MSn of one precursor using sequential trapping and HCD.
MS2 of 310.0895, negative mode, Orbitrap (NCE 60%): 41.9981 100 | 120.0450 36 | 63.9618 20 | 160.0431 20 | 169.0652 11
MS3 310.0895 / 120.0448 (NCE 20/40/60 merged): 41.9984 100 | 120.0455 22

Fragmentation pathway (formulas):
C15H14F2NO4-, minus C8H8F2O3 gives C7H6NO-
Q: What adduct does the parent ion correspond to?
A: [M-H]-
Q: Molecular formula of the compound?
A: C15H15F2NO4
Q: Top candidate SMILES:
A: O=C(O)c1cccc(C(=O)NCC23OCCCC2C3(F)F)c1
